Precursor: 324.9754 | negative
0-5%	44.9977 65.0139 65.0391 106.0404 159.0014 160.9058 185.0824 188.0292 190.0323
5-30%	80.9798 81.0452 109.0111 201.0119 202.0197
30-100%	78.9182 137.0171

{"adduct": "[M-H]-", "formula": "C11H11BrN4OS", "diagnostic_ions": "78.9182 = bromide", "smiles": "CC(=NNC(=O)c1cc(C)[nH]n1)c1ccc(Br)s1", "instrument": "Orbitrap ID-X", "collision_energy": "NCE 60%"}
